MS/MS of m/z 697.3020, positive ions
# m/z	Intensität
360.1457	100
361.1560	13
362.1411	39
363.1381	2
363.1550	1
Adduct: [2M+Na]+
Formula: C17H24ClN3O2
Precursor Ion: C34H48Cl2N6NaO4+
Instrument: Bruker timsTOF Pro 2
Collision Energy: 20 eV
Ccs: 254.8
